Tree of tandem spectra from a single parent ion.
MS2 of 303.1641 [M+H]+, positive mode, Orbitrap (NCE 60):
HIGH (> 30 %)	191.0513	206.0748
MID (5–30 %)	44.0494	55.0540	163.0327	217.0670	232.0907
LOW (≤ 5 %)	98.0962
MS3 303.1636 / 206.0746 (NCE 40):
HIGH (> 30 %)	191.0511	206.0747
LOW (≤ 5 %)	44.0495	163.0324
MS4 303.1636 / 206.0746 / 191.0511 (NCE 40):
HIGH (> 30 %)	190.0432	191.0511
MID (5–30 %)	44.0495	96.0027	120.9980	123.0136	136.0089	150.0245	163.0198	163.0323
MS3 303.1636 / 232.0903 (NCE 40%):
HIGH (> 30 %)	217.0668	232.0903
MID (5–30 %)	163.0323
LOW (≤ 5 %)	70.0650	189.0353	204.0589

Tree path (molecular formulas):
C16H23N4S+, minus C6H11N gives C10H12N3S+, minus CH3 gives C9H9N3S+
C16H23N4S+, minus C4H9N gives C12H14N3S+
Which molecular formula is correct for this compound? C16H22N4S
What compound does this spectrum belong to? 1-cyclobutyl-4-{6-ethylthieno[2,3-d]pyrimidin-4-yl}piperazine
Inferred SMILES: CCc1cc2c(N3CCN(C4CCC4)CC3)ncnc2s1
